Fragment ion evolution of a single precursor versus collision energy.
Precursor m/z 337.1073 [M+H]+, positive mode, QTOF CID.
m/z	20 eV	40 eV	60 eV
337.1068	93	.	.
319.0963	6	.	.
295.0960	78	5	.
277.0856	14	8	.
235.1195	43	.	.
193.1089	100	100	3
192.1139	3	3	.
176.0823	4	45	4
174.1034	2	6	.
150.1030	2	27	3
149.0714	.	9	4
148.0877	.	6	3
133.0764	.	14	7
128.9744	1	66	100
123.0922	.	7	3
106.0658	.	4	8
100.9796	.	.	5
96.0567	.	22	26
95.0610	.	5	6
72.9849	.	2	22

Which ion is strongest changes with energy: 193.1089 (C9H13N4O+) at the low end, 128.9744 (C5H2ClO2+) at the high end.
FORMULA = C15H17ClN4O3
SMILES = CC(=O)Nc1c[nH]nc1C1CCCN(C(=O)c2ccc(Cl)o2)C1
NAME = N-{3-[1-(5-chlorofuran-2-carbonyl)piperidin-3-yl]-1H-pyrazol-4-yl}acetamide
